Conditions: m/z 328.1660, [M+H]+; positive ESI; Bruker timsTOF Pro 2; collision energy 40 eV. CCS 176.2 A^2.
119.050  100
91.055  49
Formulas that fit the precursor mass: C18H21N3O3 (+1.3 ppm), C14H27ClFNO4 (-7.8 ppm), C15H25N3O3S (-9.0 ppm), C13H19F2N7O (-9.8 ppm); 36 CHNOPSFCl formulas within 10 ppm
Chemical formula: C18H21N3O3
Canonical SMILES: Cc1ccccc1C(=O)N1CCOC(C)C1c1nc(C2CC2)no1
